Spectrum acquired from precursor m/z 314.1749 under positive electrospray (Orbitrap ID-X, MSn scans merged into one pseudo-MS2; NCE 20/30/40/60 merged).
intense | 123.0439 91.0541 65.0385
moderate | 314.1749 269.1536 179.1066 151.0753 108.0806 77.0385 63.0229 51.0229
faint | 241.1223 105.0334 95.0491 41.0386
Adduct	[M+H]+
Candidate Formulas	C19H23NO3 (-0.5 ppm), C9H21F2N7O3 (+0.7 ppm), C14H24ClN5O (+2.2 ppm); 15 CHNOPSFCl formulas within 5 ppm
Formula	C19H23NO3
Fragments	179.1066 C11H15O2+; 151.0753 C9H11O2+; 108.0806 C7H10N+; 105.0334 C7H5O+; 91.0541 C7H7+; 77.0385 C6H5+
Diagnostic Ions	91.0541 = benzyl/tropylium; 77.0385 = phenyl
Smiles	CCOc1ccc(CC(=O)NCc2ccccc2)cc1OCC
